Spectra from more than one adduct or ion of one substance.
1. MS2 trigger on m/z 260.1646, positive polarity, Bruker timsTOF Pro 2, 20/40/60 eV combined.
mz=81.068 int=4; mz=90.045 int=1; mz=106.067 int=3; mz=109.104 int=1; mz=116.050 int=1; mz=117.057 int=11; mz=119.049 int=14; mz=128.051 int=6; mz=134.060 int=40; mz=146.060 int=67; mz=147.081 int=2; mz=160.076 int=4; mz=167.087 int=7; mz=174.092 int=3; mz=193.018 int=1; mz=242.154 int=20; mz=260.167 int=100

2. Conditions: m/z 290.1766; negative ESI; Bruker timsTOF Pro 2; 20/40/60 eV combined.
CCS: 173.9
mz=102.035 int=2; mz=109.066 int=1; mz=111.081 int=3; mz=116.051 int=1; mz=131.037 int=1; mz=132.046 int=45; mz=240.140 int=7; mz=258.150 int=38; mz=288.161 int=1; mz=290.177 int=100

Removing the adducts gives 291.1835 from 260.1646 as [M+H-CH3OH]+; 291.1839 from 290.1766 as [M-H]-.
{"formula": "C17H25NO3", "fragments": "from the [M-H]- precursor, 258.150 C16H20NO2-, 240.140 C16H18NO-, 132.046 C8H6NO-, 111.081 C7H11O-", "smiles": "COCc1ccccc1C(=O)NCC1(C)CCCCC1O", "name": "N-[(2-hydroxy-1-methylcyclohexyl)methyl]-2-(methoxymethyl)benzamide"}
